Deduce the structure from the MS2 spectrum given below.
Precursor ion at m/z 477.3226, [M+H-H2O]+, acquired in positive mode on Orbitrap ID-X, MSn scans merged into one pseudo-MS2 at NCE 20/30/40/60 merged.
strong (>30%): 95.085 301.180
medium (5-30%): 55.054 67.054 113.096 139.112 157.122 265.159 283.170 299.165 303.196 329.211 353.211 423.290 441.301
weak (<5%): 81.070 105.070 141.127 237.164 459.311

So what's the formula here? C28H46O7. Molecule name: Makisteron-A. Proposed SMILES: CC(CC(O)C(C)(O)C1CCC2(O)C3=CC(=O)C4CC(O)C(O)CC4(C)C3CCC12C)C(C)(C)O.
